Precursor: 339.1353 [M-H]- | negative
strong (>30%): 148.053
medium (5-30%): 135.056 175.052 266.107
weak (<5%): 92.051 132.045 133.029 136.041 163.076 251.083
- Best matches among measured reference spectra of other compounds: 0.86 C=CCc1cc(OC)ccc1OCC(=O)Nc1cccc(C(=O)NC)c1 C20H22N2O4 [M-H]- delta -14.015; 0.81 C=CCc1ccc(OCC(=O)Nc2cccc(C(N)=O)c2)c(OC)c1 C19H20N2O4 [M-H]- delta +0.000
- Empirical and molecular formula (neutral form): C19H20N2O4
- Assign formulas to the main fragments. 175.052 C9H7N2O2-, 148.053 C9H8O2-, 135.056 C7H7N2O-
- Propose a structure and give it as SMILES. C=CCc1cc(OC)ccc1OCC(=O)Nc1ccc(C(N)=O)cc1
- Which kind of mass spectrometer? Bruker timsTOF Pro 2
- CE: 40 eV
- Collision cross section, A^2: 191.8
